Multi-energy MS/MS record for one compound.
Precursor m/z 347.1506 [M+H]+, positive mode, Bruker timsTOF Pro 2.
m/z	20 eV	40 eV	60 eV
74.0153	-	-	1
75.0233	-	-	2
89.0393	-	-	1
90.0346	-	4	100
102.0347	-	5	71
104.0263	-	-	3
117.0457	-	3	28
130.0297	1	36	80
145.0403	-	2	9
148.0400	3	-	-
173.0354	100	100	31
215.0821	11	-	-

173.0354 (C9H5N2O2+) rules the low-energy spectrum, and 90.0346 (C6H4N+) rules the high-energy one.
1. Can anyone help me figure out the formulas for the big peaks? 215.0821 C12H11N2O2+, 173.0354 C9H5N2O2+, 130.0297 C8H4NO+, 117.0457 C7H5N2+, 102.0347 C7H4N+, 90.0346 C6H4N+
2. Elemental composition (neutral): C20H18N4O2
3. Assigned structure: CC(C)c1noc(-c2ccccc2C(=O)Nc2ccc(CC#N)cc2)n1
